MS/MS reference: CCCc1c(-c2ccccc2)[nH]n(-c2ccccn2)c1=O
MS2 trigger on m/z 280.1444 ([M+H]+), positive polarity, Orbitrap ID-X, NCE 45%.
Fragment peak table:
mz,intensity,formula
121.0397,999,C6H5N2O+
238.0978,269,C14H12N3O+
158.0966,223,
95.0604,217,C5H7N2+
280.1448,206,C17H18N3O+
96.0444,186,
196.0872,186,
104.0495,125,
143.0731,81,
105.0335,80,
237.0901,76,C14H11N3O+
107.0604,64,C6H7N2+
